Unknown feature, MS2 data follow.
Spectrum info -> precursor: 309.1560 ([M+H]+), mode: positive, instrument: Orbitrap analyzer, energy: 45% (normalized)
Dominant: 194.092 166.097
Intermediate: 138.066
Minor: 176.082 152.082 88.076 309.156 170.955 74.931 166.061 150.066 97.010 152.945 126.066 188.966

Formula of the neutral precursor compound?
C14H20N4O4
Compound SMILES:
COc1cnc(N2CCOC(C(=O)N3CCOCC3)C2)nc1
